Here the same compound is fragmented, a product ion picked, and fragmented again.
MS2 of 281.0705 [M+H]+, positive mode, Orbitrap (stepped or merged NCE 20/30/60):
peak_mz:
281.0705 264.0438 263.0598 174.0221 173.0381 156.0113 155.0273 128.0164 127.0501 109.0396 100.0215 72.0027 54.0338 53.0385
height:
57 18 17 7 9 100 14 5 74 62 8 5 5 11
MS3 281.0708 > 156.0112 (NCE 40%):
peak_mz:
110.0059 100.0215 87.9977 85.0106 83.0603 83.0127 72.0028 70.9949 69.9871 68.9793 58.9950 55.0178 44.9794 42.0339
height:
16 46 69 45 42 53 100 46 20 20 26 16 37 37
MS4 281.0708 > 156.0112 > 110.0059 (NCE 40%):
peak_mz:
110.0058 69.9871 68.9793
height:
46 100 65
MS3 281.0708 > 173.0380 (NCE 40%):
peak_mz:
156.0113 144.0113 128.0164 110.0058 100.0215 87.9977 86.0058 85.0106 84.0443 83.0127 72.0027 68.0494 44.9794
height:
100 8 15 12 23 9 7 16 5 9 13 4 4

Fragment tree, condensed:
C11H13N4O3S+ -(C5H7N3O)-> C6H6NO2S+ -(CH2O2)-> C5H4NS+
C11H13N4O3S+ -(C5H4N2O)-> C6H9N2O2S+
FORMULA	C11H12N4O3S
SMILES	Cc1cc(C(=O)NCc2nc(C)c(C(=O)O)s2)n[nH]1
